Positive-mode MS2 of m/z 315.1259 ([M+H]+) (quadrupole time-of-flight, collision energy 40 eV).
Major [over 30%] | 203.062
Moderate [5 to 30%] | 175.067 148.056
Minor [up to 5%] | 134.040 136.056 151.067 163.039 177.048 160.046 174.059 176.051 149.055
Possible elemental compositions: C10H21Cl2FN6 (-0.8 ppm), C13H16F2N4O3 (-1.3 ppm), C8H17ClF2N8O (+1.4 ppm), C16H15FN4O2 (+2.3 ppm), C15H20ClFN2O2 (-3.5 ppm); 45 CHNOPSFCl formulas within 10 ppm. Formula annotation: C16H15FN4O2. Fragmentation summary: 203.062 C11H8FN2O+, 175.067 C10H8FN2+. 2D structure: Cc1cnc(CNC(=O)c2cnn(-c3ccc(F)cc3)c2C)o1. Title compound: 1-(4-fluorophenyl)-5-methyl-N-[(5-methyl-1,3-oxazol-2-yl)methyl]-1H-pyrazole-4-carboxamide.
